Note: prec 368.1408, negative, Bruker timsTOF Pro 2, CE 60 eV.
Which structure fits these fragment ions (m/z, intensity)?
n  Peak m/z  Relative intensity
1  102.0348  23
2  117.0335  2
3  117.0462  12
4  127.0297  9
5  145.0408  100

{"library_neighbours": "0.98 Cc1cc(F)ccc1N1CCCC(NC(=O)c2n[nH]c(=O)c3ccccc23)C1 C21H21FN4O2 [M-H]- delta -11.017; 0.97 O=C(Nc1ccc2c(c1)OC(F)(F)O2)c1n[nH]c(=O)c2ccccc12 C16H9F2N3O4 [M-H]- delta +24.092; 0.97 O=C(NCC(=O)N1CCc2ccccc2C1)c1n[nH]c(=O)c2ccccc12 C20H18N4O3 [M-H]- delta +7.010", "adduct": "[M-H]-", "neutral_mass": "369.1477", "candidate_formulas": "C23H19N3O2 (+0.9 ppm), C12H22ClF2N7O2 (-2.9 ppm), C21H24NO3P (-3.5 ppm), C13H25FN3O6P (+4.3 ppm), C15H26ClF2N3OS (+7.5 ppm); 76 CHNOPSFCl formulas within 10 ppm", "formula": "C23H19N3O2", "precursor_ion": "C23H18N3O2-", "fragments": "145.0408 C8H5N2O-, 127.0297 C8H3N2-, 117.0462 C7H5N2-", "rdbe": "16", "smiles": "CC(NC(=O)c1n[nH]c(=O)c2ccccc12)(c1ccccc1)c1ccccc1"}
